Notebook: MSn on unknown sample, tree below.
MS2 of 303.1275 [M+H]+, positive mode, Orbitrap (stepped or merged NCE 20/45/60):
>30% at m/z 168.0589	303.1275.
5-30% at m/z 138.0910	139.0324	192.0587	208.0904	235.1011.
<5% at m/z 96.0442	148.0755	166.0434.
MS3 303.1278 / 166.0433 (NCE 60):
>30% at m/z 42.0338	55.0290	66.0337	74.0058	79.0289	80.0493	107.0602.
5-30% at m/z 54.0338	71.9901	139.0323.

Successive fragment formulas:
C15H19N4OS+, minus C8H11NO gives C7H8N3S+
Formula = C15H18N4OS
Smiles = CSc1nc(C)cc(N2CC(COc3cccnc3)C2)n1
